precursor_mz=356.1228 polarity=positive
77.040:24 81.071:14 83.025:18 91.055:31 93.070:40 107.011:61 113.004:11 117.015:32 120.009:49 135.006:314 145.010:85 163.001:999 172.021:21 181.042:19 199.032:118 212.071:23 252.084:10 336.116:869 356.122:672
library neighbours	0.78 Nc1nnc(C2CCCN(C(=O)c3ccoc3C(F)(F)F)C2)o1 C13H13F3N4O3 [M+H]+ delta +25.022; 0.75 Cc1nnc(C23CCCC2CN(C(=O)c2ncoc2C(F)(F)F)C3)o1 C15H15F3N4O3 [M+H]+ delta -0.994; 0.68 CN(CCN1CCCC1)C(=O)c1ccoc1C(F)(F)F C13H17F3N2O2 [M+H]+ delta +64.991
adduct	[M+H]+
candidate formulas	C10H18F5N3O5 (-3.2 ppm), C16H16F3N3O3 (+3.2 ppm), C13H23ClFN3O3S (+6.4 ppm); 85 CHNOPSFCl formulas within 10 ppm
formula	C16H16F3N3O3
fragments	336.116 C16H16F2N3O3+; 163.001 C6H2F3O2+; 145.010 C6H3F2O2+; 135.006 C5H2F3O+; 107.011 C4H2F3+
rdbe	9
smiles	Cc1noc(C23CCCC2CN(C(=O)c2ccoc2C(F)(F)F)C3)n1
instrument	Bruker timsTOF Pro 2
collision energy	stepped 20/40/60 eV
ccs	167.9
